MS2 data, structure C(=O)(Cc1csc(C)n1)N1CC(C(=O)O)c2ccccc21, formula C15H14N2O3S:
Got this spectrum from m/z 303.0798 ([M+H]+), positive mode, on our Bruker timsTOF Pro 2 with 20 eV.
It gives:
[112.0223:53](C5H6NS+) [118.0660:38](C8H8N+) [140.0171:54](C6H6NOS+) [158.0276:13] [164.0712:26](C9H10NO2+) [190.0508:7](C10H8NO3+) [303.0801:100](C15H15N2O3S+)
